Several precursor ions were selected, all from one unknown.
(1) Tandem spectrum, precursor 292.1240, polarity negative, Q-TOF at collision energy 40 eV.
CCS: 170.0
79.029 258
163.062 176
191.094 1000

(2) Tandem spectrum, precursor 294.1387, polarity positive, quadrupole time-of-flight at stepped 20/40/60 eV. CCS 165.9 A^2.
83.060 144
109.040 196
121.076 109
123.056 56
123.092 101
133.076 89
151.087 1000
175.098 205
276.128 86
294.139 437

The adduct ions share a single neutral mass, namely 293.1313 from 292.1240 as [M-H]-, 293.1314 from 294.1387 as [M+H]+.
formula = C13H19N5OS
fragments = from the [M-H]- precursor, 79.029 C4H3N2-
smiles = CC(C)c1nsc(NC2CCOC2c2nccn2C)n1
